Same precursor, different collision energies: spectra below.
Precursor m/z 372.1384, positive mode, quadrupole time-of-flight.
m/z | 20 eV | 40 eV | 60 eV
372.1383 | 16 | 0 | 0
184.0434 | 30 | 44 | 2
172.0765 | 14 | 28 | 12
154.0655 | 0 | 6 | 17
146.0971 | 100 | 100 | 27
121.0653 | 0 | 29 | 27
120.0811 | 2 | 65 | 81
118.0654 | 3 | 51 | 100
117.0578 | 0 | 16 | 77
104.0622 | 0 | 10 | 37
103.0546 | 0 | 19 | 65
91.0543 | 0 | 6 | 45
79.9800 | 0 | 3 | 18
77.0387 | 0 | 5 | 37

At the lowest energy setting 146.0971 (C10H12N+) is the base peak; at the highest, 118.0654 (C8H8N+) is.
Fragmented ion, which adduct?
[M+H]+
Interpreted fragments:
184.0434 C8H10NO2S+, 172.0765 C11H10NO+, 154.0655 C11H8N+, 146.0971 C10H12N+, 120.0811 C8H10N+, 118.0654 C8H8N+, 117.0578 C8H7N+, 104.0622 C8H8+
Which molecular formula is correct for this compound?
C19H21N3O3S
Q: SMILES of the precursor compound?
c1ccc2c(c1)cc(C(=O)NC(C)c1ccc(S(N)(=O)=O)cc1)n2CC
Name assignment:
1-ethyl-N-[1-(4-sulfamoylphenyl)ethyl]-1H-indole-2-carboxamide
